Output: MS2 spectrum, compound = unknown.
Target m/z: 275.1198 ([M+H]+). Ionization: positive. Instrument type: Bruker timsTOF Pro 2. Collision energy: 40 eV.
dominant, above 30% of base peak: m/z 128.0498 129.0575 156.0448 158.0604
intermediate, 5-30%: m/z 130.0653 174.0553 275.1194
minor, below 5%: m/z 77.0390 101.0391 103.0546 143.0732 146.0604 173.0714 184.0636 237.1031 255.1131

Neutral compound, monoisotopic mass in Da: 274.1118
Composition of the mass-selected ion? C15H16FN2O2+
Formula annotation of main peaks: 158.0604 C10H8NO+; 156.0448 C10H6NO+; 128.0498 C9H6N+
Formula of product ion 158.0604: C10H8NO+
Proposed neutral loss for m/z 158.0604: C5H8FNO
Elemental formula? C15H15FN2O2
DBE: 9
Functional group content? amide; alcohol; benzene ring; pyridine; pyrrolidine
Please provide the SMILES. O=C(c1cccc2ccncc12)N1CC(F)CC1CO
